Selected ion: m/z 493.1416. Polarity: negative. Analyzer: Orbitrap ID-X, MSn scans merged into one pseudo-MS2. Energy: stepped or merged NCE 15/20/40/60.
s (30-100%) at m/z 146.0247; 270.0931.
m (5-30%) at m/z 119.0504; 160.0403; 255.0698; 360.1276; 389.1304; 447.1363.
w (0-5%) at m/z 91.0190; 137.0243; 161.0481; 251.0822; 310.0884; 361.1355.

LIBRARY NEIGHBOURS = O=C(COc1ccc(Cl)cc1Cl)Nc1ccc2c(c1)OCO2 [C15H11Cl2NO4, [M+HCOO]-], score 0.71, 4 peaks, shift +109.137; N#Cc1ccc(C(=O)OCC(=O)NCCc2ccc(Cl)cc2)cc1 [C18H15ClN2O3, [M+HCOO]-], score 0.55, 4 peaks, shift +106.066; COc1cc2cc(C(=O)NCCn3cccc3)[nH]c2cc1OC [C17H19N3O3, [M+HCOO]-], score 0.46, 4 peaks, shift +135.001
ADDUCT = [M+HCOO]-
FORMULA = C25H21FN2O5
FRAGMENTS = 447.1363 C25H20FN2O5-; 270.0931 C16H13FNO2-; 146.0247 C8H4NO2-
SMILES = c1cc2c(cc1NC(=O)COc1cccc3c1CCN(Cc1ccc(F)cc1)C3=O)OCO2
